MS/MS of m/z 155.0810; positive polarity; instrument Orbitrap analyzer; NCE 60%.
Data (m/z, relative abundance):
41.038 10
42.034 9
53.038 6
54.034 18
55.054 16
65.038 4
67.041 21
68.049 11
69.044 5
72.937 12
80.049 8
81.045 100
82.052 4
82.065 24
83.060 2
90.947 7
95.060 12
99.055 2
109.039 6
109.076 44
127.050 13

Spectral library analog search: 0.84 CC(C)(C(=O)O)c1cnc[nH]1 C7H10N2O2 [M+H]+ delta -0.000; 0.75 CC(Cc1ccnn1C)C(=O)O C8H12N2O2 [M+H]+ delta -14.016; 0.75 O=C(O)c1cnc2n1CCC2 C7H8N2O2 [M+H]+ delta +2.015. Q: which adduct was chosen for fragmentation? [M+H]+. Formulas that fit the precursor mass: C7H10N2O2 (-3.3 ppm). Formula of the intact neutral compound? C7H10N2O2. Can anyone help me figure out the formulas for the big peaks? 109.076 C6H9N2+; 109.039 C5H5N2O+; 95.060 C5H7N2+; 81.045 C4H5N2+; 80.049 C5H6N+; 55.054 C4H7+; 53.038 C4H5+; 41.038 C3H5+. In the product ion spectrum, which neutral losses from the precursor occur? CH2O2 (formic acid (or H2O + CO)) to 109.076. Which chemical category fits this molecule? Organoheterocyclic compounds / Azoles. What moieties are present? carboxylic acid, imidazole. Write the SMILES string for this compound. CC(Cc1cnc[nH]1)C(=O)O.
